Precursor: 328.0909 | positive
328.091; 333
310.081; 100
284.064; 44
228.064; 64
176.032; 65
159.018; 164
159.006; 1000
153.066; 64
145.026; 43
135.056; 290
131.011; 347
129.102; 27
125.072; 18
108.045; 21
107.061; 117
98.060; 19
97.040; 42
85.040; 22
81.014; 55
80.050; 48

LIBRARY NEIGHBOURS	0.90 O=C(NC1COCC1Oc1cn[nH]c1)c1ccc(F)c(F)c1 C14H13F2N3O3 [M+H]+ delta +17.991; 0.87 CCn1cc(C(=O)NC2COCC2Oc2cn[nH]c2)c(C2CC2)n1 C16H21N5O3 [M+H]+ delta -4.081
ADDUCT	[M+H]+
FORMULA	C14H12F3N3O3
RDBE	9
SMILES	O=C(NC1COCC1Oc1cn[nH]c1)c1cc(F)c(F)c(F)c1
INSTRUMENT	Bruker timsTOF Pro 2
COLLISION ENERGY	stepped 20/40/60 eV
CCS	177.9
